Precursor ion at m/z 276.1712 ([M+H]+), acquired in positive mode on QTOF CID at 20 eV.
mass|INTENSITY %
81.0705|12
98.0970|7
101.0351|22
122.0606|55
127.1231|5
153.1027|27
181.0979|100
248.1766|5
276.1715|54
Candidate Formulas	C15H21N3O2 (+2.0 ppm), C12H22FN3O3 (-2.2 ppm), C14H26ClNO2 (-4.7 ppm), C10H22ClN7 (+5.1 ppm), C10H21F4N3O (+6.7 ppm); 8 CHNOPSFCl formulas within 10 ppm
Formula	C15H21N3O2
Smiles	Cc1cc(C)c(C(=O)N2CC(=O)NC3CCCCC32)[nH]1
